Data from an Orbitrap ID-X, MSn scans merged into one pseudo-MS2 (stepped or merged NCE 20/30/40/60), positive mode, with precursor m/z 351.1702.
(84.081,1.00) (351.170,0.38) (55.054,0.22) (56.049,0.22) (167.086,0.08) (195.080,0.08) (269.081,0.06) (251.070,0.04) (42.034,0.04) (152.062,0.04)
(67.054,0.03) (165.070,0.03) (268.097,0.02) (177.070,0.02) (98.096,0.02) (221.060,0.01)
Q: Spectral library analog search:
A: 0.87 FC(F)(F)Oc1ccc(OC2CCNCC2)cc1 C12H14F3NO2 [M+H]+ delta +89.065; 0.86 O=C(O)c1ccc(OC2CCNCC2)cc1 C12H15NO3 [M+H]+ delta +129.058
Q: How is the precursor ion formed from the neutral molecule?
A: [M+H]+
Q: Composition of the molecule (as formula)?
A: C21H22N2O3
Q: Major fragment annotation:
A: 195.080 C14H11O+, 167.086 C13H11+, 84.081 C5H10N+, 56.049 C3H6N+, 55.054 C4H7+
Q: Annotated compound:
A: 7-(2-methoxyphenyl)-N-(piperidin-4-yl)-1-benzofuran-2-carboxamide
Q: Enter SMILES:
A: COc1ccccc1-c1cccc2cc(C(=O)NC3CCNCC3)oc12
